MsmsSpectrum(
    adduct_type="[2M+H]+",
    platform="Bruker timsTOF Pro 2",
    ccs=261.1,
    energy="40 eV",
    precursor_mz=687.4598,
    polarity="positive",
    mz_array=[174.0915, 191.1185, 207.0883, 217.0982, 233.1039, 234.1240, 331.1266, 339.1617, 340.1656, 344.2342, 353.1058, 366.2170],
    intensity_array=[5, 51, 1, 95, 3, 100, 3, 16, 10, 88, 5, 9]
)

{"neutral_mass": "343.2260", "formula": "C20H29N3O2", "fragments": "344.2342 C20H30N3O2+, 234.1240 C12H16N3O2+, 217.0982 C12H13N2O2+, 191.1185 C11H15N2O+, 174.0915 C11H12NO+", "smiles": "CC(=O)Nc1cccc2c1CCN(C(=O)NC1CCCCCCC1)C2"}
